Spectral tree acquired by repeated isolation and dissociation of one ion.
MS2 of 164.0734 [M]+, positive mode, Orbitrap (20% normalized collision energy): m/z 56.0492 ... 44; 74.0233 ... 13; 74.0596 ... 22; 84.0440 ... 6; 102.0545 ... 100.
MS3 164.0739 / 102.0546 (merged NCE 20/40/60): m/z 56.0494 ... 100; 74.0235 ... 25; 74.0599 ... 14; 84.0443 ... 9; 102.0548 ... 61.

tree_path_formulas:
C6H14NO2S+, minus C2H6S gives C4H8NO2+
Neutral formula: C6H14NO2S+
Assigned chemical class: Organic acids and derivatives > Carboxylic acids and derivatives > Amino acids, peptides, and analogues
What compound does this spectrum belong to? S-Methyl-L-methionine
Any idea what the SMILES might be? C[S+](C)CCC(N)C(=O)O
